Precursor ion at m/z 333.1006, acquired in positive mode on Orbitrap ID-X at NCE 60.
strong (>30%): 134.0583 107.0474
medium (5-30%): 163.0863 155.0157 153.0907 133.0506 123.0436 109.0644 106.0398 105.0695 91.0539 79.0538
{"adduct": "[M+H]+", "formula": "C15H16N4O3S", "smiles": "CCOc1ccc(S(=O)(=O)Nc2cnc3ccnn3c2)cc1C"}
